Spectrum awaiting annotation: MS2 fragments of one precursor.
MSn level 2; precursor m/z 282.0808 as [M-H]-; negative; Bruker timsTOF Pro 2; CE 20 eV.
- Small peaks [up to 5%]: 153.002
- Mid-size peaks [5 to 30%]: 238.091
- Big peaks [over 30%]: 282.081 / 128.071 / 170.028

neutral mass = 283.0878
fragments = 238.091 C12H16NO2S-; 170.028 C7H8NO2S-; 128.071 C6H10NO2-
formula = C13H17NO4S
groups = carboxylic acid, amide, thiophene
smiles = O=C(O)CC(NC(=O)CC1CCCO1)c1cccs1
